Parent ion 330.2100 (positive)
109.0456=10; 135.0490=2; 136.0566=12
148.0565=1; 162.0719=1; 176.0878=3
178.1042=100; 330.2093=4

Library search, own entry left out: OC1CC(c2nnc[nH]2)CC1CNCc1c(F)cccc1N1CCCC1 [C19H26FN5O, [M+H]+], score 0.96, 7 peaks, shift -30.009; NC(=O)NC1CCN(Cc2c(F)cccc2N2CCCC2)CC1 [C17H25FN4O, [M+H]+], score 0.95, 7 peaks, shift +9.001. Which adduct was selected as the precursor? [M+H]+. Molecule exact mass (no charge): 329.2016. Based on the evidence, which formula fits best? C18H24FN5. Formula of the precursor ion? C18H25FN5+. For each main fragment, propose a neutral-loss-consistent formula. 178.1042 C11H13FN+; 176.0878 C11H11FN+; 136.0566 C8H7FN+; 109.0456 C7H6F+. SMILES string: Fc1cccc(N2CCCC2)c1CN1CCCC(c2nnc[nH]2)C1. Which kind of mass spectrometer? Bruker timsTOF Pro 2. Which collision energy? stepped 20/40/60 eV.
